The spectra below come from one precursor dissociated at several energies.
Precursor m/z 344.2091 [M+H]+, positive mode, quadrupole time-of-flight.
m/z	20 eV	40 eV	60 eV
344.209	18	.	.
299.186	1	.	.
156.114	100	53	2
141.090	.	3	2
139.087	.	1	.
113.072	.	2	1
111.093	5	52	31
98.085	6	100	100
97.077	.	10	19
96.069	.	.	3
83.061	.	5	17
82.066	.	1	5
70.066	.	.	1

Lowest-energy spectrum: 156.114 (C7H14N3O+) on top. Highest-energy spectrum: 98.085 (C5H10N2+) on top.
1. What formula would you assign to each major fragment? 156.114 C7H14N3O+, 111.093 C6H11N2+, 98.085 C5H10N2+, 97.077 C5H9N2+, 83.061 C4H7N2+
2. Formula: C18H25N5O2
3. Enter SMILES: CC(C)c1ccc(-c2noc(CN3CCN(CC(N)=O)CC3)n2)cc1
